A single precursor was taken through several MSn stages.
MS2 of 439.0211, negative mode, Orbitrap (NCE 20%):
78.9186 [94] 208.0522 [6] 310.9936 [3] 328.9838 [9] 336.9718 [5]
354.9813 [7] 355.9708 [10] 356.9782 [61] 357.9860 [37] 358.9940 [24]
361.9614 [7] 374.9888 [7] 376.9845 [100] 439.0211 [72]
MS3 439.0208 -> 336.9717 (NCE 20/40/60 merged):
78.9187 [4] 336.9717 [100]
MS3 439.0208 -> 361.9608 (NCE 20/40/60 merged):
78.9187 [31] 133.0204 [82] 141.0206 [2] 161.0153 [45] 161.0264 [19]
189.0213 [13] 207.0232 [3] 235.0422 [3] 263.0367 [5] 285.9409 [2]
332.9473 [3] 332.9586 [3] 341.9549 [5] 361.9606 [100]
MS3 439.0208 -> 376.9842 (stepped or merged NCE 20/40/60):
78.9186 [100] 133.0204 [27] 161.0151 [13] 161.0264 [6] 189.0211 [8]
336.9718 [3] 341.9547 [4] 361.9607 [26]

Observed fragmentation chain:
C17H14BrF2N4O3- -(C2H8F2O2)-> C15H6BrN4O-
C17H14BrF2N4O3- -(C2H6O2)-> C15H8BrF2N4O-
Question: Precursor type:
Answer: [M-H]-
Question: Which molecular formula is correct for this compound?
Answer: C17H15BrF2N4O3
Question: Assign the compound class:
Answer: Benzenoids > Benzene and substituted derivatives > Benzoic acids and derivatives
Question: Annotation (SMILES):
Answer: N(OCCO)C(=O)c1cc2c(ncn2C)c(F)c1Nc1ccc(Br)cc1F
Question: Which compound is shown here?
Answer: Binimetinib
